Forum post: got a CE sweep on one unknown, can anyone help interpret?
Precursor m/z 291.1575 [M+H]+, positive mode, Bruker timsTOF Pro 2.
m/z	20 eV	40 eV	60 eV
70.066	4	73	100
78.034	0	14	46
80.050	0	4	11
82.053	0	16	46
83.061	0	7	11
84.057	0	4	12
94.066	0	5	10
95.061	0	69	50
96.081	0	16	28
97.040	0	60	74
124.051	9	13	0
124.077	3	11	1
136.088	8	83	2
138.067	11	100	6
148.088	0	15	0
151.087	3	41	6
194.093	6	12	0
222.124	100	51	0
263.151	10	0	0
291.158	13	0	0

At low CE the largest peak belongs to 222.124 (C11H16N3O2+); by high CE, 70.066 (C4H8N+) is largest.
From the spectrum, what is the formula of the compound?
C13H18N6O2
Can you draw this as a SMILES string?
CCc1nc(C2CCCN2C(=O)CCn2ccnn2)no1
